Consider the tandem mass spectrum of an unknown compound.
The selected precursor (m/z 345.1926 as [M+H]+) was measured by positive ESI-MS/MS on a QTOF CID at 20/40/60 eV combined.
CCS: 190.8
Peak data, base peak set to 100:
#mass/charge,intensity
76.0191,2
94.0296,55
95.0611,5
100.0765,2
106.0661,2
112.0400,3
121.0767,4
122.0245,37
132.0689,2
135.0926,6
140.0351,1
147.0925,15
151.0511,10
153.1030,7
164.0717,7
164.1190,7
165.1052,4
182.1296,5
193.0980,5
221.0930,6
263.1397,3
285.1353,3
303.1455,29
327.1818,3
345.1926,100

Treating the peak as [M+H]+ leaves a neutral of 345.1926 - 1.0073 = 344.1853 Da.
44 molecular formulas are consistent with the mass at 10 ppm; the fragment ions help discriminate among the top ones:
C18H24N4O3 +1.4 ppm, 100%
C13H25ClN8O +3.9 ppm, 100%
C12H25N8O2P +4.4 ppm, 100%
Candidate C18H24N4O3 preferred (+1.4 ppm, RDBE 9); candidates such as C13H25ClN8O achieve the same coverage only with more heteroatom kinds.
The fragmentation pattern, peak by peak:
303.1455 C15H19N4O3+, loss of propene (C3H6)
151.0511 C7H7N2O2+, loss of C11H18N2O
147.0925 C9H11N2+, loss of C9H14N2O3
122.0245 C6H4NO2+, loss of C12H21N3O
94.0296 C5H4NO+, loss of C13H21N3O2
Annotated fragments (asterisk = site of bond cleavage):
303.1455 *Oc1ccc(C(=O)N2CC(CO)C(c3cnn(C)c3)C2)nc1
122.0245 *Oc1ccc(C(*)=O)nc1
94.0296 *Oc1ccc(*)nc1
So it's CC(C)Oc1ccc(C(=O)N2CC(CO)C(c3cnn(C)c3)C2)nc1, which fits C18H24N4O3.
Exact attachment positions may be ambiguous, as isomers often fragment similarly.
